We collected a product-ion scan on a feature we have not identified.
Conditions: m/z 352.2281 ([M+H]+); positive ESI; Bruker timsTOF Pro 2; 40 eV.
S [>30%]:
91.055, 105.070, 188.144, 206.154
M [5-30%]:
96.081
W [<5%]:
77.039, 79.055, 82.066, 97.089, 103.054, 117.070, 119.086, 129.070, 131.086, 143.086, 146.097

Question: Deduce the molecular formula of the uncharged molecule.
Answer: C23H29NO2
Question: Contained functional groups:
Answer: amide, alcohol, benzene ring, piperidine
Question: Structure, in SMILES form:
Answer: CC(CC(=O)N1CCC(CO)(Cc2ccccc2)CC1)c1ccccc1
